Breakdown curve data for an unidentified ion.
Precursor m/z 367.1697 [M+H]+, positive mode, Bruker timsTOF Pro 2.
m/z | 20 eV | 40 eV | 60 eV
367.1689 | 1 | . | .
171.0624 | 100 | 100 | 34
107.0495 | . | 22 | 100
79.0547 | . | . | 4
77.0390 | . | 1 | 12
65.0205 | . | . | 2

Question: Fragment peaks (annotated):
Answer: 107.0495 C7H7O+; 77.0390 C6H5+
Question: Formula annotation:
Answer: C16H20F2N6O2
Question: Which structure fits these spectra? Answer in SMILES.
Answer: O=C(Cn1cnnn1)N1CCN(Cc2ccc(OCC(F)F)cc2)CC1
